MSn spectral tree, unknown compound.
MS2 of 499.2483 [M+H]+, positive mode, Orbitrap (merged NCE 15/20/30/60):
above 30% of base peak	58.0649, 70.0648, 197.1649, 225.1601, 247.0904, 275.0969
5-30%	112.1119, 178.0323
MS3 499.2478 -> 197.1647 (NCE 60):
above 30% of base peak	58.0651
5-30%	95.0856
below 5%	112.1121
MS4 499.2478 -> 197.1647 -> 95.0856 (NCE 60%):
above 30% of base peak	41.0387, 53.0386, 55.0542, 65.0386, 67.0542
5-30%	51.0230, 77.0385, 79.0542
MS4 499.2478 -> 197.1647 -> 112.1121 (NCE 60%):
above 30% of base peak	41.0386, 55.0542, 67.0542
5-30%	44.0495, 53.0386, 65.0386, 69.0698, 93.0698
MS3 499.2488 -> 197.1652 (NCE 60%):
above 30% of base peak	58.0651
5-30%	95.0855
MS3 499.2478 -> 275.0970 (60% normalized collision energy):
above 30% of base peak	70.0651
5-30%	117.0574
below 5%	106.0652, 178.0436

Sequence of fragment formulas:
C25H35N6O3S+ -(C14H14N4O2S)-> C11H21N2O+ -(C4H10N2O)-> C7H11+
C25H35N6O3S+ -(C14H14N4O2S)-> C11H21N2O+ -(C4H7NO)-> C7H14N+
C25H35N6O3S+ -(C12H20N2O2)-> C13H15N4OS+
Formula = C25H34N6O3S
Class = Carboxylic acids and derivatives / Amino acids, peptides, and analogues
Smiles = CNC(C)C(=O)NC(C(=O)N1CCCC1C(=O)Nc1snnc1-c1ccccc1)C1CCCCC1
